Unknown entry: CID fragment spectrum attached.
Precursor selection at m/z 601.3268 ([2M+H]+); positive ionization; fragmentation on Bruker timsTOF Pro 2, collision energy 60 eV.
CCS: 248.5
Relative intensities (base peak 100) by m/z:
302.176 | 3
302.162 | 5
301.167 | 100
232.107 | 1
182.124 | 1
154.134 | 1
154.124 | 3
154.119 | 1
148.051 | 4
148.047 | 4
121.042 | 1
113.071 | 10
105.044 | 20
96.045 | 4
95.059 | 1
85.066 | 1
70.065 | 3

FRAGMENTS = 301.167 C16H21N4O2+; 148.051 C7H6N3O+; 105.044 C6H5N2+
FORMULA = C16H20N4O2
RDBE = 9
SMILES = CC(C)(C)C(=O)N1CCCC1c1nc(-c2ccncc2)no1
